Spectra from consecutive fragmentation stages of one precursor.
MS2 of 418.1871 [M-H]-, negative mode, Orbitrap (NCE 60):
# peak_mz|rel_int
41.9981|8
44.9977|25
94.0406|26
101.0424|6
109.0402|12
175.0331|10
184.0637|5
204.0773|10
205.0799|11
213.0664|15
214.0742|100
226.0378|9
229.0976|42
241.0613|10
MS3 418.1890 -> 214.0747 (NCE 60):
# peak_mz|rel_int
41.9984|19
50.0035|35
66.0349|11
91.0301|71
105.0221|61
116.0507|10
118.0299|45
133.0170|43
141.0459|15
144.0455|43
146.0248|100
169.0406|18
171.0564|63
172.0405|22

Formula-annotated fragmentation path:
C23H24N5O3- -(C11H14N3O)-> C12H10N2O2-
formula	C23H25N5O3
smiles	COc1cc(OC)cc(-c2cccc(NC(=O)C3CCN(c4cnccn4)CC3)n2)c1
